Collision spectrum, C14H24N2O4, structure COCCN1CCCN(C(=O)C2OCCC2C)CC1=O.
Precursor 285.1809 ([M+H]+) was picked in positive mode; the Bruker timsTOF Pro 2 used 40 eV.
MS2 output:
-----
85.066 <100%> [C5H9O+]
102.092 <72%> [C5H12NO+]
139.087 <57%> [C7H11N2O+]
140.095 <44%> [C7H12N2O+]
88.077 <42%> [C4H10NO+]
141.103 <37%> [C7H13N2O+]
253.155 <15%> [C13H21N2O3+]
70.066 <11%> [C4H8N+]
-----
